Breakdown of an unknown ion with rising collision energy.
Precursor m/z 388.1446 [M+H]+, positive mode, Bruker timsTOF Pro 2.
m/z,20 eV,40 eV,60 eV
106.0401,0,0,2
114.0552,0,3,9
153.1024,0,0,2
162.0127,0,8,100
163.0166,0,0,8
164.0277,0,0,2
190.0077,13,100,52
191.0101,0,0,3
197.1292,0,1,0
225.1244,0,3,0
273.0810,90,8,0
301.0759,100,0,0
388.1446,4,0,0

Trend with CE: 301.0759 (C14H13N4O2S+) dominant early, 162.0127 (C7H4N3S+) dominant late.
Fragment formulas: 301.0759 C14H13N4O2S+, 273.0810 C13H13N4OS+, 190.0077 C8H4N3OS+, 162.0127 C7H4N3S+. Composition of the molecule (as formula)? C18H21N5O3S. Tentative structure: O=C(C1CCCCN1C(=O)c1cnc(-c2ncccn2)s1)N1CCOCC1.
